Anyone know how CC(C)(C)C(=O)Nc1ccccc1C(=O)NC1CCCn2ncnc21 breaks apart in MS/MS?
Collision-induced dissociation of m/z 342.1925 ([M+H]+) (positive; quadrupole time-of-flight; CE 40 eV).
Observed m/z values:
strong (>30%): 204.103 [C12H14NO2+]
medium (5-30%): 120.045 [C7H6NO+] 122.072 [C6H8N3+] 139.099 [C6H11N4+] 160.113 [C11H14N+]
